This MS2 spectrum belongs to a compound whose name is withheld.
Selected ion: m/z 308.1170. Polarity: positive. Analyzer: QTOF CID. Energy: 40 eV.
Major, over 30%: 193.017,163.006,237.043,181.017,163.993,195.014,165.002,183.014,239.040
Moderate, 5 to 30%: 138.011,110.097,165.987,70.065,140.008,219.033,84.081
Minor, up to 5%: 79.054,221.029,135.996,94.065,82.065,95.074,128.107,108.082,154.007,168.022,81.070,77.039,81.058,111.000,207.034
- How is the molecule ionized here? [M+H]+
- Elemental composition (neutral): C15H18ClN3O2
- Inferred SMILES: CN(CC(O)Cn1cnc2c(Cl)cccc2c1=O)C1CC1
